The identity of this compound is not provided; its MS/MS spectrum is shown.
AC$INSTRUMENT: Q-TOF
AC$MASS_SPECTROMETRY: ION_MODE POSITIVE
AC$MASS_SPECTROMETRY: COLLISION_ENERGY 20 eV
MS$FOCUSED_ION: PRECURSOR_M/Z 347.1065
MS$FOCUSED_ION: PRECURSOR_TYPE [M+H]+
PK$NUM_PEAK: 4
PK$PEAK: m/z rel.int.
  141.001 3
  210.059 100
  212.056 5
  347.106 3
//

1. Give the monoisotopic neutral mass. 346.0987
2. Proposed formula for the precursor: C17H19N2O4S+
3. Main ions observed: 210.059 C10H12NO2S+, 141.001 C6H5O2S+
4. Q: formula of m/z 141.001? C6H5O2S+
5. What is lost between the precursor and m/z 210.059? C7H7NO2
6. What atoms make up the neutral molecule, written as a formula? C17H18N2O4S
7. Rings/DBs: 10
8. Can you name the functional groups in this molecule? amide, phenol, sulfonamide, benzene ring, pyrrolidine
9. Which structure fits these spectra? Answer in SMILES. O=C(Nc1ccccc1O)C1CCCN1S(=O)(=O)c1ccccc1
10. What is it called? (2S)-1-(benzenesulfonyl)-N-(2-hydroxyphenyl)pyrrolidine-2-carboxamide
